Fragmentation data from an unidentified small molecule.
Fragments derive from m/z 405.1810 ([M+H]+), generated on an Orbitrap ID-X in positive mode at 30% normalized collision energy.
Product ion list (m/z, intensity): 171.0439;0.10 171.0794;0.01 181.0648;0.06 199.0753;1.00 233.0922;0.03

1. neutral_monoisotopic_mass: 404.1736
2. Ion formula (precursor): C24H25N2O4+
3. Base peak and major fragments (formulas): 199.0753 C13H11O2+, 181.0648 C13H9O+, 171.0439 C11H7O2+
4. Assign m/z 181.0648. C13H9O+
5. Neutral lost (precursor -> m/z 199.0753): C11H14N2O2
6. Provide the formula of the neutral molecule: C24H24N2O4
7. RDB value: 14
8. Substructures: amide, lactam, methoxy, benzene ring
9. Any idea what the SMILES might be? CCOc1ccc2ccccc2c1C(=O)Nc1ccc(N2CCCC2=O)c(OC)c1
